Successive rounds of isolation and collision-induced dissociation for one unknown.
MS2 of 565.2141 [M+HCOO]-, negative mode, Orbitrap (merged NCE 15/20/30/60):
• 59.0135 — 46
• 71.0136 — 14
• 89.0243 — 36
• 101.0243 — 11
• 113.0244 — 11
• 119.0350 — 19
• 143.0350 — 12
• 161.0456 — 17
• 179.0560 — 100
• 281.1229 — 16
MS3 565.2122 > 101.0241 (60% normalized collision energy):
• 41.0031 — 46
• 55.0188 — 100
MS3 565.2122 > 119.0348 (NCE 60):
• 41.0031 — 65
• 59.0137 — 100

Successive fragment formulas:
C24H37O15- -(C20H32O12)-> C4H5O3-
C24H37O15- -(C20H30O11)-> C4H7O4-
Formula	C23H36O13
Class	Lipids and lipid-like molecules > Prenol lipids > Terpene glycosides
Np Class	Terpenoids / Monoterpenoids
Smiles	CC(=O)OCC1(O)C(O)CC2C(COC3OC(CO)C(O)C(O)C3O)=COC(OC(=O)CC(C)C)C21
Reported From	Viburnum suspensum
